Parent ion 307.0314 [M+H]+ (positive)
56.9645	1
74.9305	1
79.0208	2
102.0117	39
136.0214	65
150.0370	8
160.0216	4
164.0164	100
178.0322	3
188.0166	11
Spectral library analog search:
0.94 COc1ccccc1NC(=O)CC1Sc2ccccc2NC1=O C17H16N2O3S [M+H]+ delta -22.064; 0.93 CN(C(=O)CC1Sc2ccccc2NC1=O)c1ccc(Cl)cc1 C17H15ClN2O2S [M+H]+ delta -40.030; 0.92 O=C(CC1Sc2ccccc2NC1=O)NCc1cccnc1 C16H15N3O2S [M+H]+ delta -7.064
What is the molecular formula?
C12H10N4O2S2
For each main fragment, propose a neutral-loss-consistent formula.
188.0166 C10H6NOS+; 164.0164 C8H6NOS+; 160.0216 C9H6NS+; 150.0370 C8H8NS+; 136.0214 C7H6NS+; 102.0117 C2H4N3S+
Fragment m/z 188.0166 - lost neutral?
C2H5N3OS
Which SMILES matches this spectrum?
O=C(CC1Sc2ccccc2NC1=O)Nc1nncs1
Which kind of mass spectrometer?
Orbitrap ID-X
Which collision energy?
60% (normalized)
